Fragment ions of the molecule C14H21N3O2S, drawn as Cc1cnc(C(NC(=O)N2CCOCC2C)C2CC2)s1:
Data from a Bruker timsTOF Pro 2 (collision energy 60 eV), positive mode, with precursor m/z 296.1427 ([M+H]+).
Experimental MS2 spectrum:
# ≤ 5 %
149.030 119.073 117.058 73.011 85.011 93.058 78.035 97.011 80.050
# 5–30 %
112.022 152.054 136.022 118.066 104.050
# > 30 %
137.030 150.038
Collision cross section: 169.7
